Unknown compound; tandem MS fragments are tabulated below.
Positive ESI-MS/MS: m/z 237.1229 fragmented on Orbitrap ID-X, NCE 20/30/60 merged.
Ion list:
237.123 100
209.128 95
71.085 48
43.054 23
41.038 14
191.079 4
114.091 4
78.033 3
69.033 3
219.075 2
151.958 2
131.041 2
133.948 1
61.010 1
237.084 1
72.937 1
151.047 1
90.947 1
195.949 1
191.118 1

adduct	[M+H]+
formula	C12H16N2O3
smiles	CC(C)(C)CNC(=O)c1ccc(C(=O)O)nc1
